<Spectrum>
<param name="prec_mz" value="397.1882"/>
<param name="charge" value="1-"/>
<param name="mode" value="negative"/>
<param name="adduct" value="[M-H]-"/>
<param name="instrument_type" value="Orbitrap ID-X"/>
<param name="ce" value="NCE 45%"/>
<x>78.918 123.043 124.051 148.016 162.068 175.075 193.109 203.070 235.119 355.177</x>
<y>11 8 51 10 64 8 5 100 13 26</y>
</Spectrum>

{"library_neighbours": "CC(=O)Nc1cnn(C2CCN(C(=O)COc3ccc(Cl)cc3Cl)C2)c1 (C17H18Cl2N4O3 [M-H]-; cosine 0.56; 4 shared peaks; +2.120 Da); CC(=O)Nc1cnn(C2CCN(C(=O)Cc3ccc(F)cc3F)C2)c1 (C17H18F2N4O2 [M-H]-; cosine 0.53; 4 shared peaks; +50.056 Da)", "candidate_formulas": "C21H26N4O4 (+0.2 ppm), C13H28ClFN8O3 (-0.5 ppm), C18H33ClF2N2OS (-3.9 ppm), C14H28F6N4S (+4.0 ppm), C20H31ClN2O4 (-4.4 ppm); 44 CHNOPSFCl formulas within 5 ppm", "formula": "C21H26N4O4", "precursor_ion": "C21H25N4O4-", "neutral_losses": "C2H2O (ketene) to 355.177", "rdbe": "11", "groups": "amide; benzene ring; pyrrolidine; pyrazole", "smiles": "CC(=O)Nc1cnn(C2CCN(C(=O)COc3cccc4c3OC(C)(C)C4)C2)c1"}
